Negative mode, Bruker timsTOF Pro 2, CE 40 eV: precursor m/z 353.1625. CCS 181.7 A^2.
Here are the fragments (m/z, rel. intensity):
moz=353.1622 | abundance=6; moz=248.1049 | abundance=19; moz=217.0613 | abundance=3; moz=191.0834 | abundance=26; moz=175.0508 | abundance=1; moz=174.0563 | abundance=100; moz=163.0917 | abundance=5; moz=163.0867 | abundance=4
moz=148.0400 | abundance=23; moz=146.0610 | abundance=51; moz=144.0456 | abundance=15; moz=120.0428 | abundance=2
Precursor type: [M-H]-. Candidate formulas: C19H22N4O3 (+1.7 ppm), C17H21F3N4O (+8.6 ppm), C16H23F5N2O (-9.3 ppm), C17H29F3S2 (+9.9 ppm); 54 CHNOPSFCl formulas within 10 ppm. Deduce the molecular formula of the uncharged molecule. C19H22N4O3. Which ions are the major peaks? 248.1049 C12H14N3O3-, 191.0834 C10H11N2O2-, 174.0563 C10H8NO2-, 148.0400 C8H6NO2-, 146.0610 C9H8NO-. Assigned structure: Cc1ccc(CN(C)C(=O)NC(C)c2ccc3c(c2)NC(=O)CO3)nc1.
